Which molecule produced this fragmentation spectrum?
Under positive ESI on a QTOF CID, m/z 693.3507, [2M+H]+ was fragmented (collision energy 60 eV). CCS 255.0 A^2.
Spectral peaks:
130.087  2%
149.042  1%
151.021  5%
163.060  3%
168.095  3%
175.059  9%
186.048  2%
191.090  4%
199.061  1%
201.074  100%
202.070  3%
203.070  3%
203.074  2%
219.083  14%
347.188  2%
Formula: C19H26N2O2S
Smiles: Cc1ccc(SC2CCCC2)c(C(=O)NC2CCC(=O)N(C)C2)c1
